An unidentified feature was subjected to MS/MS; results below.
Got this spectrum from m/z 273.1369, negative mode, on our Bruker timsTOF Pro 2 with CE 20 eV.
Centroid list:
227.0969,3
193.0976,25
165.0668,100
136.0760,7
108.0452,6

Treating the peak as [M-H]- leaves a neutral of 273.1369 + 1.0073 = 274.1442 Da.
15 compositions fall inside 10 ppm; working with C14H18N4O2 (+4.4 ppm; RDBE 8).
How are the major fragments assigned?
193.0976 C10H13N2O2-, loss of C4H4N2
165.0668 C8H9N2O2-, loss of C6H8N2
136.0760 C8H10NO-, loss of C6H7N3O
108.0452 C6H6NO-, loss of C8H11N3O
Matched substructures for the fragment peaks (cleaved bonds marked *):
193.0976 *N(C)C(=O)c1ccc(C)nc1OCC
165.0668 *Oc1nc(C)ccc1C(=O)N(*)C
136.0760 *c1ccc(C)nc1OCC
108.0452 *Oc1nc(C)ccc1*
Compound: CCOc1nc(C)ccc1C(=O)N(C)Cc1c[nH]cn1; Formula: C14H18N4O2
